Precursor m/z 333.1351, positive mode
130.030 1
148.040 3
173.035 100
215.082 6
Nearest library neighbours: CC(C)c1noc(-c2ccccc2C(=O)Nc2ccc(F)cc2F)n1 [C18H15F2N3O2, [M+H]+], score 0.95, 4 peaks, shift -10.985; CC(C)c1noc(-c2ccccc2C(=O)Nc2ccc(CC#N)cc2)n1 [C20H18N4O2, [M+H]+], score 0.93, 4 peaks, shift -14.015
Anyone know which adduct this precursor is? [M+H]+
Which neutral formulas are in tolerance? C19H16N4O2 (+1.5 ppm), C15H22ClFN2O3 (-7.5 ppm), C19H21FO2S (+9.6 ppm); 65 CHNOPSFCl formulas within 10 ppm
Identify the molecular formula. C19H16N4O2
SMILES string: CC(C)c1noc(-c2ccccc2C(=O)Nc2cccc(C#N)c2)n1
Which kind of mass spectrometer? Bruker timsTOF Pro 2
CE: 20 eV
Collision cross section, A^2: 182.9
